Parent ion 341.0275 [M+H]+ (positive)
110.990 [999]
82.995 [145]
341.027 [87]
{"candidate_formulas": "C15H14Cl2N2OS (-0.5 ppm), C10H13FN2O6S2 (+0.9 ppm), C11H6F2N6O3S (+3.6 ppm), C10H9Cl2F3N6 (-4.6 ppm); 67 CHNOPSFCl formulas within 5 ppm", "formula": "C15H14Cl2N2OS", "smiles": "O=C(c1cccs1)N1CCN(c2ccc(Cl)c(Cl)c2)CC1", "instrument": "Orbitrap ID-X, MSn scans merged into one pseudo-MS2", "collision_energy": "stepped or merged NCE 20/30/40/60"}
